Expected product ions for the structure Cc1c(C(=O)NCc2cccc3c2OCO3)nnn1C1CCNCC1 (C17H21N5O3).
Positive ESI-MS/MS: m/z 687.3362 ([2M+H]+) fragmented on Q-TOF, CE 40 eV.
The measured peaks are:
ms2 = [(82.064, 12, "C5H8N+"), (84.081, 20, "C5H10N+"), (135.044, 22, "C8H7O2+"), (136.077, 5, "C8H10NO+"), (153.125, 8), (165.102, 4), (233.092, 21), (261.103, 4), (344.172, 100, "C17H22N5O3+")]
Collision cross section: 266.5
